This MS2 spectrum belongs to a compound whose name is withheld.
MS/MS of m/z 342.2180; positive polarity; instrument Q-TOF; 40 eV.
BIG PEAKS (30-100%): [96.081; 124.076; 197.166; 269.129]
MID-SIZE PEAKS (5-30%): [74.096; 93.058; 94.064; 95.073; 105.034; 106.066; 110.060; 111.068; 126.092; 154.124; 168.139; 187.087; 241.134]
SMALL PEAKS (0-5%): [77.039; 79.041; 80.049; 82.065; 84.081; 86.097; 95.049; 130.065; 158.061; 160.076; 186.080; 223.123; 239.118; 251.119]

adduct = [M+H]+
fragments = 269.129 C16H17N2O2+; 241.134 C15H17N2O+; 197.166 C11H21N2O+; 168.139 C10H18NO+; 124.076 C7H10NO+; 106.066 C7H8N+; 105.034 C7H5O+; 96.081 C6H10N+
formula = C20H27N3O2
rdbe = 9
groups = amide, tertiary amine, benzene ring, piperidine
smiles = CCN(CC)C(=O)C1CCN(Cc2cc(-c3ccccc3)on2)CC1
